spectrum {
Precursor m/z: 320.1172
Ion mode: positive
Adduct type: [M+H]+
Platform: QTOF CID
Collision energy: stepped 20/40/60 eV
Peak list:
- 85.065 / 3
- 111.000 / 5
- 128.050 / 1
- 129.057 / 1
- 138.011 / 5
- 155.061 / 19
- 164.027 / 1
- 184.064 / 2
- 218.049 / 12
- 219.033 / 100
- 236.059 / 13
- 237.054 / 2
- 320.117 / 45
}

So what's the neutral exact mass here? 319.1088. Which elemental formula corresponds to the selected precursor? C16H19ClN3O2+. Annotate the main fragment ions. 236.059 C11H11ClN3O+; 219.033 C11H8ClN2O+; 218.049 C11H9ClN3+; 111.000 C6H4Cl+; 85.065 C5H9O+. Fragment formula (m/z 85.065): C5H9O+. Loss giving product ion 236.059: C5H8O. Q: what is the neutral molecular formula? C16H18ClN3O2. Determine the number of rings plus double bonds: 9. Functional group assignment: amide, benzene ring, pyrazole, aryl chloride. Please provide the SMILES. Cc1cn(-c2ccccc2Cl)nc1C(=O)NC1(C)CCOC1.
